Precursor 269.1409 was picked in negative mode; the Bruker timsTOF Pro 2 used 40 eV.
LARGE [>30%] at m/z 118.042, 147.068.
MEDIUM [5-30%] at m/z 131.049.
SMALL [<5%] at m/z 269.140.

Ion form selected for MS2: [M-H]-. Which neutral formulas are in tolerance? C15H18N4O (+0.4 ppm), C7H20ClFN8 (-0.6 ppm), C15H26S2 (+2.2 ppm), C7H22N6O3S (+2.8 ppm), C13H23N2O2P (-5.7 ppm); 16 CHNOPSFCl formulas within 10 ppm. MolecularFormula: C15H18N4O. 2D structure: O=C(NCc1nc2cccnc2[nH]1)C1CC12CCCC2.
